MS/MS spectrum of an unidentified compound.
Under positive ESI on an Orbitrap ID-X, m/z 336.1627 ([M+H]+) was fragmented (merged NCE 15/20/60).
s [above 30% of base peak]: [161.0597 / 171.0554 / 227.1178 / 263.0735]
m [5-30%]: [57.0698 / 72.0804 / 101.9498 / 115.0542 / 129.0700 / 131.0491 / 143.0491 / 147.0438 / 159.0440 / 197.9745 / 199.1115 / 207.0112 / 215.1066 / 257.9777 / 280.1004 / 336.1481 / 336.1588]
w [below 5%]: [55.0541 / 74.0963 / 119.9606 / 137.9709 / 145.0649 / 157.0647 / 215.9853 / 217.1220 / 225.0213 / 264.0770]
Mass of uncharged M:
335.1555
Assign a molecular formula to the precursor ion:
C18H26NO3S+
For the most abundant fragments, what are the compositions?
280.1004 C14H18NO3S+; 263.0735 C14H15O3S+; 199.1115 C14H15O+; 143.0491 C10H7O+; 129.0700 C10H9+; 115.0542 C9H7+; 72.0804 C4H10N+; 57.0698 C4H9+
Fragment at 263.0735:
C14H15O3S+
Which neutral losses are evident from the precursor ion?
C4H8 (butene) to 280.1004
Any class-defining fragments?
57.0698 = butyl cation
Predicted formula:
C18H25NO3S
RDB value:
7
Functional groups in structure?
sulfonamide; benzene ring
Name:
6-butoxy-N-isobutyl-2-naphthalenesulfonamide
Identify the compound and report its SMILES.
CCCCOc1ccc2cc(S(=O)(=O)NCC(C)C)ccc2c1
